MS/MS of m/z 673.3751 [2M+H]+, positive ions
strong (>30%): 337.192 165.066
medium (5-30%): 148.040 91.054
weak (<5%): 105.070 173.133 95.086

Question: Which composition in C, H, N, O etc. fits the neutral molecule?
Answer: C21H24N2O2
Question: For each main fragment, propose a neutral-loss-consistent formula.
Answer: 337.192 C21H25N2O2+, 165.066 C8H9N2O2+, 148.040 C8H6NO2+
Question: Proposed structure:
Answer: C1CCCC(CNC(=O)c2cccc(C(N)=O)c2)(c2ccccc2)C1
Question: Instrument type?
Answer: Bruker timsTOF Pro 2
Question: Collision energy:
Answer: stepped 20/40/60 eV
Question: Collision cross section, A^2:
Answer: 263.7
